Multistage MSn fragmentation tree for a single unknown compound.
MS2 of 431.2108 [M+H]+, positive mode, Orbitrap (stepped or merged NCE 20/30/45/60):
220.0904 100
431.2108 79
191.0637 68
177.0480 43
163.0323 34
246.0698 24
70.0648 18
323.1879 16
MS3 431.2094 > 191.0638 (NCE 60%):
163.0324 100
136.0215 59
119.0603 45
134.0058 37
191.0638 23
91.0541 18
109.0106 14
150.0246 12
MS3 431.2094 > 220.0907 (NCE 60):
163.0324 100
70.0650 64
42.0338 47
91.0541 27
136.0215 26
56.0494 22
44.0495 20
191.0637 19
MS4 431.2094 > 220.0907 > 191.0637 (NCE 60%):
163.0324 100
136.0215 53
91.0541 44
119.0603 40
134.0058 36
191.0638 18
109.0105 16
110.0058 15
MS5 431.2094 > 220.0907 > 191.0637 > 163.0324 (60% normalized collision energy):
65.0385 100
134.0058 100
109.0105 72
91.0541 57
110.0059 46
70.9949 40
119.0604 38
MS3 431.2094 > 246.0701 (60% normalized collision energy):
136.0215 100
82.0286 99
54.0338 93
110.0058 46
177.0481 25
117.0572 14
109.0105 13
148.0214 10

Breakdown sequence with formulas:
C22H31N4O3S+ -(C12H20N2O3)-> C10H11N2S+
C22H31N4O3S+ -(C11H17NO3)-> C11H14N3S+ -(CH3N)-> C10H11N2S+ -(C2H4)-> C8H7N2S+
C22H31N4O3S+ -(C10H19NO2)-> C12H12N3OS+
formula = C22H30N4O3S
smiles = CCOC(=O)C1CCC(CNC(=O)N2CCCn3nc(-c4cccs4)cc3C2)CC1
